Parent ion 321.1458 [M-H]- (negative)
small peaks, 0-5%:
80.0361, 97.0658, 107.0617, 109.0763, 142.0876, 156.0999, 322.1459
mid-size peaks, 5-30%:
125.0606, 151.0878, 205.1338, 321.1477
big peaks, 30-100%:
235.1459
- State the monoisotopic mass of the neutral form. 322.1529
- Formulas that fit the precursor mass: C16H22N2O5 (+0.6 ppm), C13H23FN2O6 (-2.9 ppm), C11H22F4N2O4 (+4.7 ppm), C11H23ClF4N4 (-5.2 ppm); 39 CHNOPSFCl formulas within 10 ppm
- What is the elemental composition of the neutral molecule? C16H22N2O5
- Label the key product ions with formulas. 235.1459 C13H19N2O2-, 205.1338 C12H17N2O-, 151.0878 C8H11N2O-, 125.0606 C7H9O2-, 97.0658 C6H9O-
- Loss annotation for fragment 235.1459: C3H2O3
- How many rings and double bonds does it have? 7
- SMILES: C1CCOC(CC(=O)N2CCC(c3cc(C(=O)O)on3)CC2)C1
- MS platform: Bruker timsTOF Pro 2
- Which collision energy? 20/40/60 eV combined
- CCS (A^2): 192.8
